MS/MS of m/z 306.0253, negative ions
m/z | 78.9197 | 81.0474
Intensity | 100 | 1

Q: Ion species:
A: [M-H]-
Q: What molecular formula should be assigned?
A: C13H14BrN3O
Q: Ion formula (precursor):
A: C13H13BrN3O-
Q: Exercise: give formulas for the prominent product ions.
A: 78.9197 Br-
Q: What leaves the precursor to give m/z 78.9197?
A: C13H13N3O
Q: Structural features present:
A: tertiary amine, benzene ring, imidazole, aryl bromide
Q: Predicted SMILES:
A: Brc1ccc2c(c1)CN(Cc1c[nH]cn1)CCO2
Q: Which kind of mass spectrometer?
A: Bruker timsTOF Pro 2
Q: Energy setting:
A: 60 eV
Q: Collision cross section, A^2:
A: 164.1
